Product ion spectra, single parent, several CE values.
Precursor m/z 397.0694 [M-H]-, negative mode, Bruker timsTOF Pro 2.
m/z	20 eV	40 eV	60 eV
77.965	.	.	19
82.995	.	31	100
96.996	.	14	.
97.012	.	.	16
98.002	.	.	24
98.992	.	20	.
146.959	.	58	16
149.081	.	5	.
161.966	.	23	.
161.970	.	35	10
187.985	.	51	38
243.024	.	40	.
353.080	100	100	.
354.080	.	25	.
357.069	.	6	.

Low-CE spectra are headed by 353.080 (C16H18FN2O2S2-); high-CE spectra are headed by 82.995 (C4H3S-).
What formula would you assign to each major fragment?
353.080 C16H18FN2O2S2-, 187.985 C6H6NO2S2-, 82.995 C4H3S-, 77.965 NO2S-
Top-ranked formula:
C17H19FN2O4S2
SMILES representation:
O=C(O)C(c1ccccc1F)N1CCC(NS(=O)(=O)c2cccs2)CC1
